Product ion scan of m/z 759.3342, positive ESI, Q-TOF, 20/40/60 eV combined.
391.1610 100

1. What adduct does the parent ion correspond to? [2M+Na]+
2. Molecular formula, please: C19H23F3N2O2
